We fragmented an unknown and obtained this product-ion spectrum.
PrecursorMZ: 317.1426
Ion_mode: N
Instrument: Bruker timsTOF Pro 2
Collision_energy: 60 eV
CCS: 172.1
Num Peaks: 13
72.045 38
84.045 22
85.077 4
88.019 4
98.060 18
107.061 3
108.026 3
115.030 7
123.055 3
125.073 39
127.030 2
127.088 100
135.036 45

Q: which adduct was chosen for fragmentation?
[M-H]-
What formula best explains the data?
C16H19FN4O2
Write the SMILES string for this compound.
CC(=O)N1CCN(C(=O)CCNc2ccc(F)cc2C#N)CC1
